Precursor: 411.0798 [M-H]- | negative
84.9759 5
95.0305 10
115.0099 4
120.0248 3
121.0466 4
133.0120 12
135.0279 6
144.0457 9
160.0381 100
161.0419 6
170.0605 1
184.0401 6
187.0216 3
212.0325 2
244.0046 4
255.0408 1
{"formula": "C19H16F4N2O2S", "smiles": "O=C(Nc1cccc(C(F)(F)F)c1)C1CSC(Cc2ccccc2F)C(=O)N1", "instrument": "Bruker timsTOF Pro 2", "collision_energy": "60 eV", "ccs": "195.1"}
